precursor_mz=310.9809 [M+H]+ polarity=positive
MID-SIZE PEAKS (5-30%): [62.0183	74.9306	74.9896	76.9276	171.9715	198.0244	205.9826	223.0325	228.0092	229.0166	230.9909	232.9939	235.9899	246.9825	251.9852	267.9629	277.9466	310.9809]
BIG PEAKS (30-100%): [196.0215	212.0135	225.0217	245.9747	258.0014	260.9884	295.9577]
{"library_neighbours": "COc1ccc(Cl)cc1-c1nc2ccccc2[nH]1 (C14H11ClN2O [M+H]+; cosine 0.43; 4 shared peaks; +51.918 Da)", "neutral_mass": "309.9734", "formula": "C13H8Cl2N2OS", "neutral_losses": "CH3 (a methyl radical) to 295.9577", "rdbe": "10", "smiles": "CSc1cc(-c2ccc(Cl)cc2Cl)[nH]c(=O)c1C#N", "instrument": "Orbitrap ID-X", "collision_energy": "NCE 60"}
